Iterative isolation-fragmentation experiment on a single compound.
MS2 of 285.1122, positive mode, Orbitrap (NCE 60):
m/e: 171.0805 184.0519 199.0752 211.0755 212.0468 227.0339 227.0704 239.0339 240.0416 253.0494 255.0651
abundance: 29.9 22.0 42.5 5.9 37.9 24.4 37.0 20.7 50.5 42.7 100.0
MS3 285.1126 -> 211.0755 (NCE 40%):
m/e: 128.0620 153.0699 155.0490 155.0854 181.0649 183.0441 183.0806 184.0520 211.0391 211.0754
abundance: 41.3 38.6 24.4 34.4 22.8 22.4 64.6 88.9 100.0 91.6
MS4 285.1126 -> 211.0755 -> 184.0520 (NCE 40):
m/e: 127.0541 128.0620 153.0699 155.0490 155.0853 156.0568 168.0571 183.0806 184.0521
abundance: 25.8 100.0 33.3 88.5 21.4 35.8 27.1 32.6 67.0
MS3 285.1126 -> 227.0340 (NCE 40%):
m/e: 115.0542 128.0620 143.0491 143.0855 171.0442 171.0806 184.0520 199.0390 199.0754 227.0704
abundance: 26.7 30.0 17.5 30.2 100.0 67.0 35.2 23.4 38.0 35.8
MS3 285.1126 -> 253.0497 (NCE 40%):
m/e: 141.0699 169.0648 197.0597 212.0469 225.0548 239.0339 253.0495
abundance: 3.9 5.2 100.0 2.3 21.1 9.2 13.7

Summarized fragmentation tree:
C17H17O4+ -(C3H6O2)-> C14H11O2+ -(C2H3)-> C12H8O2+
C17H17O4+ -(C4H10)-> C13H7O4+
C17H17O4+ -(C2H8)-> C15H9O4+
Adduct	[M+H]+
Formula	C17H16O4
Class	Phenylpropanoids and polyketides > Coumarins and derivatives > Furanocoumarins
Smiles	C=CC(C)(C)c1c2occc2c(OC)c2ccc(=O)oc12
Name	Furopinnarin
